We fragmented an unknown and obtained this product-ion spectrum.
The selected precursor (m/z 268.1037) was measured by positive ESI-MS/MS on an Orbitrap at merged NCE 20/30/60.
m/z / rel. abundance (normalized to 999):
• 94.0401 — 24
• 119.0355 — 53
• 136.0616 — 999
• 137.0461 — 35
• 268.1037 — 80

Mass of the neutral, [M+H]+ basis: 268.1037 - 1.0073 = 267.0964 Da
Only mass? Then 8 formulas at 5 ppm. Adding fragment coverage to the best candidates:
C8H15F2N5OS -0.4 ppm, 2%
C10H13N5O4 -1.2 ppm, 100%
C11H14FN5S +3.9 ppm, 97%
With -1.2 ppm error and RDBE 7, C10H13N5O4 fits the fragments better than the alternatives.
Assigned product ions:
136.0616 C5H6N5+, loss of an anhydropentose (C5H8O4); protonated adenine
119.0355 C5H3N4+, loss of C5H11NO4
Interpreted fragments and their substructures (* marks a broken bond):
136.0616 *n1cnc2c(N)ncnc21
119.0355 *c1ncnc2c1ncn2*
Predicted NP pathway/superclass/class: Carbohydrates / Nucleosides / Purine nucleos(t)ides
Known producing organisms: Crocus sativus, Ophiocordyceps sinensis, Panax ginseng and 57 more
The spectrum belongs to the C10H13N5O4 compound Nc1ncnc2c1ncn2C1OC(CO)C(O)C1O.
Stereochemical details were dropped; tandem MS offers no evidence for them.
